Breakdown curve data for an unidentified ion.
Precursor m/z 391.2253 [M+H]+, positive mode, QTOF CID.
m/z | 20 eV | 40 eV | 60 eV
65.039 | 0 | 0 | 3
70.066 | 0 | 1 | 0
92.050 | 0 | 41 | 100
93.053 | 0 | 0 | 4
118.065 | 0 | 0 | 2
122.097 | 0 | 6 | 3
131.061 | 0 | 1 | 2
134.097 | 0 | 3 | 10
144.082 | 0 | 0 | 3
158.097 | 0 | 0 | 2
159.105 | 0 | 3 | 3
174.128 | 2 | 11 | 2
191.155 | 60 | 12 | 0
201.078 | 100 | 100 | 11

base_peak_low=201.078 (C10H9N4O+); base_peak_high=92.050 (C6H6N+)
Question: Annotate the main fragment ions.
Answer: 201.078 C10H9N4O+; 191.155 C12H19N2+; 174.128 C12H16N+; 134.097 C9H12N+; 92.050 C6H6N+
Question: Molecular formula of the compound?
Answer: C22H26N6O
Question: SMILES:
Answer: CCC1CN(C)c2ccccc2CN1C(=O)Nc1ccnn1Cc1ccccn1
